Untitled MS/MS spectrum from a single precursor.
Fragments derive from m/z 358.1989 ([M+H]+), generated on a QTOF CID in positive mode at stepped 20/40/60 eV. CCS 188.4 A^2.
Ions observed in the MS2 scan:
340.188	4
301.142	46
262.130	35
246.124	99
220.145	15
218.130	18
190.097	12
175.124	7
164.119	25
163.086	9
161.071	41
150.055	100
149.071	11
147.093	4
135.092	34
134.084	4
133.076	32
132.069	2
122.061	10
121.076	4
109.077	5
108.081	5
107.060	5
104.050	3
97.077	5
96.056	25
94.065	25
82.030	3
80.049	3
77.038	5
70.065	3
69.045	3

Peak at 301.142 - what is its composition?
C14H17N6O2+
To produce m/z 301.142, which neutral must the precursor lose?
C3H7N
Give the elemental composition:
C17H23N7O2
Determine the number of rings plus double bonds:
10
Which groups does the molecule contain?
amide, lactam, pyrazole
What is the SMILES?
Cc1c(C2C(C(=O)NCc3ncn(C)n3)CC(=O)N2C2CC2)cnn1C
